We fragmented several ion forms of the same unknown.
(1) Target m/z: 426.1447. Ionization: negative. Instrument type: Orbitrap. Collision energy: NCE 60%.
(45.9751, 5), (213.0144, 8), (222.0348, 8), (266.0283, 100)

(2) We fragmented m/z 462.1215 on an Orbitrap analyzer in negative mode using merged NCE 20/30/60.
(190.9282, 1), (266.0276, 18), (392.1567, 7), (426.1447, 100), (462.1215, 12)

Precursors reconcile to 427.1520 from 426.1447 as [M-H]-; 427.1521 from 462.1215 as [M+Cl]-.
Molecular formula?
C18H23F6N3S
For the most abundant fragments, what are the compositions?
from the [M+Cl]- precursor, 426.1447 C18H22F6N3S-
What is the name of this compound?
1-(3,5-Bis(trifluoromethyl)benzyl)-3-((1S,2S)-2-(dimethylamino)cyclohexyl)thiourea
Deduced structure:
CN(C)C1CCCCC1NC(=S)NCc1cc(C(F)(F)F)cc(C(F)(F)F)c1
